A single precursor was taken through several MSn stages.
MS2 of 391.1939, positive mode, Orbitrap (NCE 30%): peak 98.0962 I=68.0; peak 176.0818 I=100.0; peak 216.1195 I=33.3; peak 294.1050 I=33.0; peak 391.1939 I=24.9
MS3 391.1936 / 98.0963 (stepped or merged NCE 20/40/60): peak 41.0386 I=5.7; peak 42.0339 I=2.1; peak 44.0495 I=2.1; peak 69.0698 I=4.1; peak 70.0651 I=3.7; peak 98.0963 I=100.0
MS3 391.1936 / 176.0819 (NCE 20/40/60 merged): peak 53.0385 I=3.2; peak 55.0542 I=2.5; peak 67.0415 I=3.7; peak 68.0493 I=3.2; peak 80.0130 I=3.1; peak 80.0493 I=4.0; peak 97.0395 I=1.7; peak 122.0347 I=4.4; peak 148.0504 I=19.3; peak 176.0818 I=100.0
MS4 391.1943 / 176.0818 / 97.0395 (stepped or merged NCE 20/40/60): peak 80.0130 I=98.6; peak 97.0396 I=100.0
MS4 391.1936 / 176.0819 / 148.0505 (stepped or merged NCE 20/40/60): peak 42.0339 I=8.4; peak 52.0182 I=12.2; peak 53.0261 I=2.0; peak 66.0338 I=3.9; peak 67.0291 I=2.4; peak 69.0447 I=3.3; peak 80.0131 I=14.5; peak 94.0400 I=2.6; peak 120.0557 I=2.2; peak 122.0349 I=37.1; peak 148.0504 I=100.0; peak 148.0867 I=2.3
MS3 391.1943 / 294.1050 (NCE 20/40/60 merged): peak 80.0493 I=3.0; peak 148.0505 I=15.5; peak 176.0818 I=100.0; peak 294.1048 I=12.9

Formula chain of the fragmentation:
C20H25F2N4O2+, minus C14H13F2N3O2 gives C6H12N+
C20H25F2N4O2+, minus C11H15F2NO gives C9H10N3O+, minus C2H4 gives C7H6N3O+
Question: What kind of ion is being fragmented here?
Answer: [M+H]+
Question: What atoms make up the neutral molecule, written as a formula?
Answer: C20H24F2N4O2
Question: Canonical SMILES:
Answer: O=C(C1CC(F)(F)C1)N1CCC(COc2ccc3nc(C4CC4)cn3n2)CC1
